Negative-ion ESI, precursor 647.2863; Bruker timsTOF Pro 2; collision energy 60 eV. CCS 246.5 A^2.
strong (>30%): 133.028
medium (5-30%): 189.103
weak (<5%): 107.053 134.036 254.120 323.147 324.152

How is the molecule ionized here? [2M-H]-. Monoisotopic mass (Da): 324.1474. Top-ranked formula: C19H20N2O3. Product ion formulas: 189.103 C11H13N2O-; 133.028 C8H5O2-. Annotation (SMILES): Cc1ccccc1C1C(=O)NCCN1C(=O)Cc1cccc(O)c1.
